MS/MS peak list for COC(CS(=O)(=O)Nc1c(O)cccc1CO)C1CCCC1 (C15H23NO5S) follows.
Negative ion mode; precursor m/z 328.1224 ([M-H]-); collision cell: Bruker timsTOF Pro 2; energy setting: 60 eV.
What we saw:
63.963 (999) [O2S-]
107.037 (28)
107.053 (23) [C4H11OS-]
108.046 (109) [C6H6NO-]
118.028 (23) [C7H4NO-]
120.045 (131) [C7H6NO-]
123.028 (29) [C7H7S-]
136.039 (103) [C7H6NO2-]
159.047 (201) [C7H11O2S-]
